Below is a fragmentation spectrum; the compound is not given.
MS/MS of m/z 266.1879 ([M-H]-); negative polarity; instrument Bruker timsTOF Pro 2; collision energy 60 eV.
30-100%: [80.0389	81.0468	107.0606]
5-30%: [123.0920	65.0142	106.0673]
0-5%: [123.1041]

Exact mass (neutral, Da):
267.1947
Precursor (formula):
C14H24N3O2-
Fragment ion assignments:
107.0606 C6H7N2-; 81.0468 C4H5N2-; 80.0389 C4H4N2-
Identify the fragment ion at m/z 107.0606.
C6H7N2-
Name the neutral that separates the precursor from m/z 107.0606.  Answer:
C8H17NO2
What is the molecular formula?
C14H25N3O2
Ring/double-bond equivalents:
4
Which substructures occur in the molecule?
amide, alcohol, pyrazole
In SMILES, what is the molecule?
CCCC(C)(O)CNC(=O)c1cc(CC(C)C)n[nH]1
Which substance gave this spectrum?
N-(2-hydroxy-2-methylpentyl)-3-(2-methylpropyl)-1H-pyrazole-5-carboxamide
